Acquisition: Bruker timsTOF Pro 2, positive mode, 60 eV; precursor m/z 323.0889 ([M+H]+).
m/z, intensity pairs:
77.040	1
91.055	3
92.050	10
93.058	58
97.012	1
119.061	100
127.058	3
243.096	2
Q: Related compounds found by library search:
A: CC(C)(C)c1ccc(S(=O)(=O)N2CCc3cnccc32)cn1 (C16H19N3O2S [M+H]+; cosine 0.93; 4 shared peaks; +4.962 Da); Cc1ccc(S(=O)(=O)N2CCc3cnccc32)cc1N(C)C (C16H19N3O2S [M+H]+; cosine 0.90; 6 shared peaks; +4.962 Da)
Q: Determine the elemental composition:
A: C15H18N2O2S2
Q: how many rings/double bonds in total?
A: 8
Q: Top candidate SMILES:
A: CC(C)(C)c1ccc(S(=O)(=O)N2CCc3cnccc32)s1
